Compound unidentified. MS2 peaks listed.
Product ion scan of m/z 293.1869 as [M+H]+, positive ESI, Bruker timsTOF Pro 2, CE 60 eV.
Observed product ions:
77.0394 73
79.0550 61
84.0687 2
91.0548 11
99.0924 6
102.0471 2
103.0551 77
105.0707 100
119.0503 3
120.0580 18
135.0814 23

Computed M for [M+H]+: 293.1869 - 1.0073 = 292.1796
Of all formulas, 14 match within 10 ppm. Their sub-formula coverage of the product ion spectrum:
C16H24N2O3 +3.2 ppm, 100%
C14H21FN6 -5.3 ppm, 88%
C10H25N6O2P +6.7 ppm, 24%
C9H21FN8O2 +8.5 ppm, 24%
C11H22F2N6O -9.2 ppm, 24%
C16H24N2O3 accounts for m/z 135.0814 as C9H11O+, something the runner-up C14H21FN6 cannot do.
Preferred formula C16H24N2O3 -- +3.2 ppm, RDBE 6, strongest fragment support.
Assigned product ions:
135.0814 C9H11O+, loss of C7H14N2O2
120.0580 C8H8O+, loss of C8H17N2O2
105.0707 C8H9+, loss of C8H16N2O3
103.0551 C8H7+, loss of C8H18N2O3
99.0924 C5H11N2+, loss of C11H14O3
91.0548 C7H7+, loss of C9H18N2O3; benzyl/tropylium
79.0550 C6H7+, loss of C10H18N2O3
77.0394 C6H5+, loss of C10H20N2O3; phenyl
Observed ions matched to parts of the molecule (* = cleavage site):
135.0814 *C(C)c1ccccc1OC
105.0707 *c1ccccc1C(*)C
103.0551 *c1ccccc1C(*)C
99.0924 *CN1CCN(*)CC1
The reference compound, COC(=O)CN1CCN(C(C)c2ccccc2OC)CC1, has the formula C16H24N2O3.
Alternative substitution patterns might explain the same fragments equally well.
